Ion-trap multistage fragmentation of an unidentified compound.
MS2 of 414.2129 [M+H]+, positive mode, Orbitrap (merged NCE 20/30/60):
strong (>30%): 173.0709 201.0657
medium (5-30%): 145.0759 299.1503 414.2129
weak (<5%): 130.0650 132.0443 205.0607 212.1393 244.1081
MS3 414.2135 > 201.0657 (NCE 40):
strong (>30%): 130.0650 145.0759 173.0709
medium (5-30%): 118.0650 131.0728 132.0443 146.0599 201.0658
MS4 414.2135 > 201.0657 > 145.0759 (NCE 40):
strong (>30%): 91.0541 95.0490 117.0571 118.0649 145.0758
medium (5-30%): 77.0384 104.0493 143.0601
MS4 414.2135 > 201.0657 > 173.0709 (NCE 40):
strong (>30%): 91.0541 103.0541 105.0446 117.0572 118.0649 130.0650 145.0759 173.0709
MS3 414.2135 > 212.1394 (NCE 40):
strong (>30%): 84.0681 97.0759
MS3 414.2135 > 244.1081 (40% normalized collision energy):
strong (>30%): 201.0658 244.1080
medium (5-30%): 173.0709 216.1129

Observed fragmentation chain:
C21H28N5O4+ -(C10H19N3O2)-> C11H9N2O2+ -(C2O2)-> C9H9N2+
C21H28N5O4+ -(C10H19N3O2)-> C11H9N2O2+ -(CO)-> C10H9N2O+
C21H28N5O4+ -(C11H10N2O2)-> C10H18N3O2+
C21H28N5O4+ -(C8H14N2O2)-> C13H14N3O2+
Formula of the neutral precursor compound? C21H27N5O4. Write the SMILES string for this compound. Cc1c[nH]c(=O)n1-c1ccc(C(=O)N2CCN(CC(=O)N3CCOCC3)CC2)cc1.
